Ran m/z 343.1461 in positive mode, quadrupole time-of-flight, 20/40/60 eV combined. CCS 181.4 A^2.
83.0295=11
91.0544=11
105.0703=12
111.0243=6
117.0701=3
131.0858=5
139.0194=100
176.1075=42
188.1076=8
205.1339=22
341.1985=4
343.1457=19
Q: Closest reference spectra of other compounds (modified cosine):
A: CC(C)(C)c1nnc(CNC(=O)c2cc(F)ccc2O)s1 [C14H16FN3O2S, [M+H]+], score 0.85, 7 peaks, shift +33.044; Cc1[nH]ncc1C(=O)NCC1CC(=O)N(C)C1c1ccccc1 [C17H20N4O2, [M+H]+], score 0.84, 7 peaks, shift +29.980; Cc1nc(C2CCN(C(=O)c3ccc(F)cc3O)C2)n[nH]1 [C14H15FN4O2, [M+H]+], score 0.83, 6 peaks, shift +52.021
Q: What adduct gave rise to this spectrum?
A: [M+H]+
Q: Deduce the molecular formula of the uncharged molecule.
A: C19H19FN2O3
Q: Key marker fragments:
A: 91.0544 = benzyl/tropylium
Q: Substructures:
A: amide; lactam; phenol; benzene ring; aryl fluoride
Q: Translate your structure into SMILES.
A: CN1C(=O)CC(CNC(=O)c2ccc(O)cc2F)C1c1ccccc1
Q: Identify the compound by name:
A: 2-fluoro-4-hydroxy-N-[(1-methyl-5-oxo-2-phenylpyrrolidin-3-yl)methyl]benzamide
